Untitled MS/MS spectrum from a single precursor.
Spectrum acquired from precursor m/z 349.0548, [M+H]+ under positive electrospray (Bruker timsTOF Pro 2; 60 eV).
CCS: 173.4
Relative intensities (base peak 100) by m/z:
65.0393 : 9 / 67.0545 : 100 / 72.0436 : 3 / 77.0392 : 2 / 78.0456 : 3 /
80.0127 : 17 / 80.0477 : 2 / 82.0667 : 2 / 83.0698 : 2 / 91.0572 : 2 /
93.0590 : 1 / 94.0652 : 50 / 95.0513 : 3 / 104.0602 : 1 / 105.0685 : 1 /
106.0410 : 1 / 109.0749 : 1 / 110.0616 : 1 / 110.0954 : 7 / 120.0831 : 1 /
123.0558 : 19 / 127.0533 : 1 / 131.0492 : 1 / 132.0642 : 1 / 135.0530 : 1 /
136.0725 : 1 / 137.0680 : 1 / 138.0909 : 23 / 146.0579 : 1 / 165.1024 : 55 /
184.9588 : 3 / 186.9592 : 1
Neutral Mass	348.0473
Fragments	165.1024 C9H13N2O+, 138.0909 C8H12NO+, 123.0558 C6H7N2O+, 94.0652 C6H8N+, 67.0545 C5H7+
Formula	C16H17BrN2O2
Smiles	c1c(Br)ccc2c1CN(C(=O)C1(C#N)CCCC1)CCO2
